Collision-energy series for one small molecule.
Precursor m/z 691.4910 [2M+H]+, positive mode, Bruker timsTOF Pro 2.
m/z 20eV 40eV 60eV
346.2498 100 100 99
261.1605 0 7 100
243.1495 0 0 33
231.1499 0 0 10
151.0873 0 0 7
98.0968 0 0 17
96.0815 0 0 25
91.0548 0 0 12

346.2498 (C20H32N3O2+) is most intense at low collision energy but is overtaken by 261.1605 (C15H21N2O2+) at high collision energy.
MS2 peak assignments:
346.2498 C20H32N3O2+; 261.1605 C15H21N2O2+; 243.1495 C15H19N2O+; 98.0968 C6H12N+; 96.0815 C6H10N+; 91.0548 C7H7+
Provide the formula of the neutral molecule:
C20H31N3O2
Candidate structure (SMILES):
CC1(O)CCCN(C(=O)NCc2ccc(CN3CCCCC3)cc2)C1
